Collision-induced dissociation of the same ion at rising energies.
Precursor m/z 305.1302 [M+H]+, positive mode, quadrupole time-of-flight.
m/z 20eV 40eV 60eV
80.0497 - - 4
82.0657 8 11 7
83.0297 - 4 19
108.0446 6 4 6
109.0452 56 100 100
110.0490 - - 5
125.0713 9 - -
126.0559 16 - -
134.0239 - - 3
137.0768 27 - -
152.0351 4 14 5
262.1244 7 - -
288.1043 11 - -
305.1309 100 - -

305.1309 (C16H18FN2O3+) dominates at low energy and 109.0452 (C7H6F+) at high energy.
Major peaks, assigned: 288.1043 C16H15FNO3+; 152.0351 C7H6NO3+; 137.0768 C9H10F+; 109.0452 C7H6F+; 82.0657 C5H8N+. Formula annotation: C16H17FN2O3. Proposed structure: n1(C)cc(C(N)=O)cc1C(=O)OCCCc1ccc(F)cc1.
